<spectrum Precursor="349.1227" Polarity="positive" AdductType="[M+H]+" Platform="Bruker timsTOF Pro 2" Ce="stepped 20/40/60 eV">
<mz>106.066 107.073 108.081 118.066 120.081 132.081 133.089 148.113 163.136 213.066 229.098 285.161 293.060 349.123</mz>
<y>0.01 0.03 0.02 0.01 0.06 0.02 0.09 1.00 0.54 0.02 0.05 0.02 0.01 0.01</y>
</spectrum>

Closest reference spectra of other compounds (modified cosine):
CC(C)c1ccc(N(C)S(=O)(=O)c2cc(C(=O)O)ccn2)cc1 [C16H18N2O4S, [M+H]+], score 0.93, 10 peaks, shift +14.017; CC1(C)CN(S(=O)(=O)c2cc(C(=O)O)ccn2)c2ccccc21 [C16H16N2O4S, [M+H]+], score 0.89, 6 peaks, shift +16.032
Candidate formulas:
C16H25ClO4S (-2.3 ppm), C17H20N2O4S (+3.0 ppm), C10H21FN2O10 (-7.5 ppm), C17H17FN2O5 (+9.4 ppm); 95 CHNOPSFCl formulas within 10 ppm
Formula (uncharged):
C17H20N2O4S
What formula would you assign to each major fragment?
163.136 C11H17N+, 148.113 C10H14N+, 107.073 C7H9N+
Best-matching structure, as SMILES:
CN(c1ccc(C(C)(C)C)cc1)S(=O)(=O)c1cc(C(=O)O)ccn1
Proposed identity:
2-[(4-tert-butylphenyl)(methyl)sulfamoyl]pyridine-4-carboxylic acid
